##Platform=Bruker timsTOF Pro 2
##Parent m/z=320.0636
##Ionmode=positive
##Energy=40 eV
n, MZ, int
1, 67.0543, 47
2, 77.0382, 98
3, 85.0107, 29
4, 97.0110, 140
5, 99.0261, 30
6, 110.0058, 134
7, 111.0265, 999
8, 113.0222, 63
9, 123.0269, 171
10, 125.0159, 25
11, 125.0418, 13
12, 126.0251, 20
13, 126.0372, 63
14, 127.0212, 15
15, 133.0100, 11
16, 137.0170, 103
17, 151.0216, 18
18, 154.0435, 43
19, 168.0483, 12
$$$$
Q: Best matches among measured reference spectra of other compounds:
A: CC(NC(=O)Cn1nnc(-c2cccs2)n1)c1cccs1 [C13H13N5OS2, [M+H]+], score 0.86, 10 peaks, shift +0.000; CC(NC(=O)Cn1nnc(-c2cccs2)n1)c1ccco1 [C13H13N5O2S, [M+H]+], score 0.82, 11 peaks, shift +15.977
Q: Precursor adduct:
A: [M+H]+
Q: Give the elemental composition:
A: C13H13N5OS2
Q: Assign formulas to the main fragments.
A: 126.0372 C6H8NS+; 111.0265 C6H7S+; 97.0110 C5H5S+
Q: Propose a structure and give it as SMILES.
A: O=C(Cn1nnc(-c2cccs2)n1)NCCc1cccs1
